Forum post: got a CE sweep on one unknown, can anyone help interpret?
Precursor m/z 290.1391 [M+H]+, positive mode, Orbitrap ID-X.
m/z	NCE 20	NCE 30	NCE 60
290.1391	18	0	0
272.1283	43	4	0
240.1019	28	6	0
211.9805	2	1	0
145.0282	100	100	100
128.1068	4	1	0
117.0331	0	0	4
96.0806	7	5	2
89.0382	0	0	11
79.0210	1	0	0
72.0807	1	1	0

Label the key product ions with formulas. 272.1283 C16H18NO3+; 240.1019 C15H14NO2+; 145.0282 C9H5O2+; 89.0382 C7H5+. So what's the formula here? C16H19NO4. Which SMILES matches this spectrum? COCC1(O)CCN(C(=O)c2coc3ccccc23)CC1.
